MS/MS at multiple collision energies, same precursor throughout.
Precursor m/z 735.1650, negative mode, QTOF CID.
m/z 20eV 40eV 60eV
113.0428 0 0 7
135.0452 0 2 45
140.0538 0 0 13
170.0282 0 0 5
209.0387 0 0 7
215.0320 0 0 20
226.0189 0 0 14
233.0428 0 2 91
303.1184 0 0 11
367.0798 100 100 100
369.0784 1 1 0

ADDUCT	[2M-H]-
FRAGMENTS	226.0189 C9H8NO4S-, 215.0320 C8H11N2OS2-, 140.0538 C7H10NS-, 135.0452 C8H7O2-
FORMULA	C16H20N2O4S2
SMILES	CC(C)(C)c1csc(CNS(=O)(=O)Cc2ccc(C(=O)O)cc2)n1
